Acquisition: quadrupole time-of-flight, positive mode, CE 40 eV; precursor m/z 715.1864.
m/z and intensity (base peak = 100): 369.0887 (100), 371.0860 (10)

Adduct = [2M+Na]+
Formula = C17H18N2O4S
